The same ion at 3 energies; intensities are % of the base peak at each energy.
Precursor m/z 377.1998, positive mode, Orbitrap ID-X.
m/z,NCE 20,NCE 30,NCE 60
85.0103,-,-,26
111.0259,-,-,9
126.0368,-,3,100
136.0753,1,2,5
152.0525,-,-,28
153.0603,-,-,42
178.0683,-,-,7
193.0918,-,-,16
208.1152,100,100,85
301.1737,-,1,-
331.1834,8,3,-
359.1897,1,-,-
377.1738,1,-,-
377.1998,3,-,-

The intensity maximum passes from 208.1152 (C12H18NS+) at low energy to 126.0368 (C6H8NS+) at high energy.
In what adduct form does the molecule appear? [M+H]+. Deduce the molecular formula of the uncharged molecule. C19H28N4O2S. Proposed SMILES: CC1(C)Cc2nc(Cn3cc(C4(O)CCOCC4)nn3)sc2C(C)(C)C1.
